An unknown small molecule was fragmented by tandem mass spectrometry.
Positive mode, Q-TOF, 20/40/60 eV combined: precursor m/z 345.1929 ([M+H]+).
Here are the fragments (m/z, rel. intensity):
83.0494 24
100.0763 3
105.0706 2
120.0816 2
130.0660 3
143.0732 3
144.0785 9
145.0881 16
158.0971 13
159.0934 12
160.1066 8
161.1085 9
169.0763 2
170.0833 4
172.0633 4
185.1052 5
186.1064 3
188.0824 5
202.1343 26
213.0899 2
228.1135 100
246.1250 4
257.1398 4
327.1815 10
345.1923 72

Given [M+H]+, one obtains M = 345.1929 - 1.0073 = 344.1856 Da.
Candidate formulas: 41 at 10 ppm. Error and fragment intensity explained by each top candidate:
C18H24N4O3 +2.3 ppm, 97%
C12H25N8O2P +5.3 ppm, 97%
C11H21FN10O2 +6.8 ppm, 97%
Tie-break: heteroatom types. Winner C18H24N4O3 (+2.3 ppm, RDBE 9); runner-up C12H25N8O2P needs more element kinds.
Assign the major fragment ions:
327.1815 C18H23N4O2+, loss of water (H2O)
257.1398 C14H17N4O+, loss of C4H8O2
228.1135 C13H14N3O+, loss of C5H11NO2
202.1343 C12H16N3+, loss of C6H9NO3
185.1052 C7H13N4O2+, loss of C11H12O
83.0494 C5H7O+, loss of C13H18N4O2
Possible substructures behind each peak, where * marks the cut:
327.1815 *C1(CNC(=O)Nc2cc(C)n(-c3cc(C)cc(C)c3)n2)CCOC1
257.1398 *CNC(=O)Nc1cc(C)n(-c2cc(C)cc(C)c2)n1
228.1135 *C(=O)Nc1cc(C)n(-c2cc(C)cc(C)c2)n1
202.1343 *Nc1cc(C)n(-c2cc(C)cc(C)c2)n1
The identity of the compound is Cc1cc(C)cc(-n2nc(NC(=O)NCC3(O)CCOC3)cc2C)c1, formula C18H24N4O3.
